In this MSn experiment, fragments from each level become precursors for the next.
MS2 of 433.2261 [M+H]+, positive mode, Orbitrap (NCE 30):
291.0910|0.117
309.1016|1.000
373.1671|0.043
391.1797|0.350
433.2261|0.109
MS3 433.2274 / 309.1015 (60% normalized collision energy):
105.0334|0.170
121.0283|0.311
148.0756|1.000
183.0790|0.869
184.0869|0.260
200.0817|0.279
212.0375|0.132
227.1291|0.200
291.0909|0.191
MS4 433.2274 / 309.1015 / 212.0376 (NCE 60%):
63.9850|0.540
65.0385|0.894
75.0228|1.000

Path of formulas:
C22H33N4O3S+, minus C9H16 gives C13H17N4O3S+, minus C4H7N3 gives C9H10NO3S+
{"formula": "C22H32N4O3S", "smiles": "CCN(C1CCCCC1)S(=O)(=O)c1ccc(C(=O)Nc2cc(C)nn2C(C)C)cc1"}
